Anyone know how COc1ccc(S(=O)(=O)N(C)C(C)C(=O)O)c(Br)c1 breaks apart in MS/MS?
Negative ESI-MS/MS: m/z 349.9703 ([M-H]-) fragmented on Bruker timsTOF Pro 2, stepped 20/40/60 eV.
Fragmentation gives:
(78.9193,1.00) <Br->|(142.8805,0.11)|(248.9222,0.41) <C7H6BrO3S->|(277.9501,0.23) <C8H9BrNO3S->|(349.9684,0.05) <C11H13BrNO5S->
Collision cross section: 167.8
